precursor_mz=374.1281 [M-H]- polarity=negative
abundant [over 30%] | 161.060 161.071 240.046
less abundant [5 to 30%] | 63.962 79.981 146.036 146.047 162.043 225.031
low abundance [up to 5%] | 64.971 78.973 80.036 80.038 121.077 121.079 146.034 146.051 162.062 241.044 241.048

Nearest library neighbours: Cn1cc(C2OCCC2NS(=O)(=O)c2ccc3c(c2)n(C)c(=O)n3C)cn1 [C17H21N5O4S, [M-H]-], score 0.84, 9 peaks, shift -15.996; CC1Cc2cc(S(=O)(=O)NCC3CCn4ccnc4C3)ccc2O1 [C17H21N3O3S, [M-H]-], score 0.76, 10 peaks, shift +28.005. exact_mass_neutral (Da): 375.1365. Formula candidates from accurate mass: C17H21N5O3S (-3.0 ppm), C13H23F2NO9 (+3.4 ppm), C11H23ClFN5O6 (+8.8 ppm), C15H17F4N5O2 (+9.4 ppm); 98 CHNOPSFCl formulas within 10 ppm. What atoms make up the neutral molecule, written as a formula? C17H21N5O3S. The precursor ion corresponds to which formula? C17H20N5O3S-. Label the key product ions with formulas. 161.071 C9H9N2O-; 79.981 H2NO2S-; 63.962 O2S-. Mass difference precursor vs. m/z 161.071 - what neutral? C8H11N3O2S. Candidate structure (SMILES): Cn1c(=O)n(C)c2cc(S(=O)(=O)NCC3CCn4ccnc4C3)ccc21. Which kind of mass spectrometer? Bruker timsTOF Pro 2. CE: 60 eV. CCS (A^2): 194.3.
